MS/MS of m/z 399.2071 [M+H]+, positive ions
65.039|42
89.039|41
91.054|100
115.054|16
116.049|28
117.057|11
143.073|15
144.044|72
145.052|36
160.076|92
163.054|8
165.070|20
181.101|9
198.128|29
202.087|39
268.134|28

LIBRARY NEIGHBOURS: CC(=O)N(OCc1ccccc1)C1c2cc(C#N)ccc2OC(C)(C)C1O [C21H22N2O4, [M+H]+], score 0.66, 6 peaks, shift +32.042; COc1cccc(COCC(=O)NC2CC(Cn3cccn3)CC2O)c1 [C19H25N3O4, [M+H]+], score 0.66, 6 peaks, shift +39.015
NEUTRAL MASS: 398.1994
FORMULA: C26H26N2O2
SMILES: COC(=O)C(Cc1c[nH]c2ccccc12)N(Cc1ccccc1)Cc1ccccc1
NAME: TRPM8 antagonist 2
INSTRUMENT: Orbitrap ID-X, MSn scans merged into one pseudo-MS2
COLLISION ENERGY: stepped or merged NCE 20/30/40/60
